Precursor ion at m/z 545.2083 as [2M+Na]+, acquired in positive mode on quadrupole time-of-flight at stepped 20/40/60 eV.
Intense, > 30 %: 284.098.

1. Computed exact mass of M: 261.1089
2. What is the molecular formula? C11H14F3N3O
